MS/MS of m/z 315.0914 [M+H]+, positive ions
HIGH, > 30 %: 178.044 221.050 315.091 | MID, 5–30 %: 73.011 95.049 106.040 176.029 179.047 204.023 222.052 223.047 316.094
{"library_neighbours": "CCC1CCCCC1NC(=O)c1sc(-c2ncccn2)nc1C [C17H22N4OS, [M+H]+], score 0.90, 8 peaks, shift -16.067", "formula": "C15H14N4O2S", "smiles": "Cc1nc(-c2ncccn2)sc1C(=O)NC(C)c1ccco1", "instrument": "Bruker timsTOF Pro 2", "collision_energy": "stepped 20/40/60 eV", "ccs": "173.6"}
